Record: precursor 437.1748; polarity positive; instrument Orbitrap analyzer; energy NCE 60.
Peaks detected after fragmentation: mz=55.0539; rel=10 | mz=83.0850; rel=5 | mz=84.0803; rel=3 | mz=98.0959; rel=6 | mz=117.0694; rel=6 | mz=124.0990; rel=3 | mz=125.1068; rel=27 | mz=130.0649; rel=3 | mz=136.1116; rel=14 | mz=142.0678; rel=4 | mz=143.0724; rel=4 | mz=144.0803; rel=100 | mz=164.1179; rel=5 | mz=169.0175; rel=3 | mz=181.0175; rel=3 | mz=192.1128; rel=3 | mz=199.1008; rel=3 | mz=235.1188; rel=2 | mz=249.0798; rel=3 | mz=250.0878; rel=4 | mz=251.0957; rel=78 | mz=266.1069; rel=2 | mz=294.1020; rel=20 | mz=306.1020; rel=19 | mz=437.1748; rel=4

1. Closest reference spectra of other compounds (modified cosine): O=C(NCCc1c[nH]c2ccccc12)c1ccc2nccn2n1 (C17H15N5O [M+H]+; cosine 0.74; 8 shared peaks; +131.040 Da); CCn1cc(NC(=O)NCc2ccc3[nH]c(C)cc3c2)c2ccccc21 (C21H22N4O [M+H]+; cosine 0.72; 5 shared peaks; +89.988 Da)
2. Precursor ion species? [M+H]+
3. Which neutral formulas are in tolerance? C22H24N6O2S (-1.4 ppm), C17H24F4N6OS (+1.6 ppm), C15H30F2N2O8S (-3.6 ppm), C19H30F6S2 (-4.1 ppm), C18H33Cl2F3N2S (-4.2 ppm); 105 CHNOPSFCl formulas within 5 ppm
4. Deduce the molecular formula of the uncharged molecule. C22H24N6O2S
5. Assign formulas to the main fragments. 306.1020 C13H16N5O2S+; 294.1020 C12H16N5O2S+; 251.0957 C11H15N4OS+; 144.0803 C10H10N+; 130.0649 C9H8N+; 98.0959 C6H12N+; 83.0850 C6H11+; 55.0539 C4H7+
6. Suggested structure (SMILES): CC1CCCN(c2nn3c(C(=O)NCCc4c[nH]c5ccccc45)cc(=O)nc3s2)C1
